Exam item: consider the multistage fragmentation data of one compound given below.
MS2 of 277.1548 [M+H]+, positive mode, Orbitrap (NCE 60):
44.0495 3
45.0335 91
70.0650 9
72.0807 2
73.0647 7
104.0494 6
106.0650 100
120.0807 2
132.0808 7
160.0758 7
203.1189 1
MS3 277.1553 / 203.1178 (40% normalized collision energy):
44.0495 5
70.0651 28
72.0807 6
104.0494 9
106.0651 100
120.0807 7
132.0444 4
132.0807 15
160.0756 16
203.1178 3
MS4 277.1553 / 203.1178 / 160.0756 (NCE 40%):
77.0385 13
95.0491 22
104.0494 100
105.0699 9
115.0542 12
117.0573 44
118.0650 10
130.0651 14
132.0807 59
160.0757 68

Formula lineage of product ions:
C15H21N2O3+, minus C3H6O2 gives C12H15N2O+, minus C2H5N gives C10H10NO+
1. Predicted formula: C15H20N2O3
2. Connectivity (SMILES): CCOC(C)C(=O)NC1CCN(c2ccccc2)C1=O
